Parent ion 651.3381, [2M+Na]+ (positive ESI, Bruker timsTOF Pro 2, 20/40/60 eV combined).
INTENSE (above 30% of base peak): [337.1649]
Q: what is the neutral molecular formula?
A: C17H22N4O2
